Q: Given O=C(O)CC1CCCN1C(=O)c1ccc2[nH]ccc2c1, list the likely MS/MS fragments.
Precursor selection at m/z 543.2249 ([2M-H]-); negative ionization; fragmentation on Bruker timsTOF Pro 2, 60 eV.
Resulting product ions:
large (30-100%): [227.120 [C14H15N2O-]]
medium (5-30%): [171.056 [C10H7N2O-]	159.058 [C9H7N2O-]	116.049 [C8H6N-]]
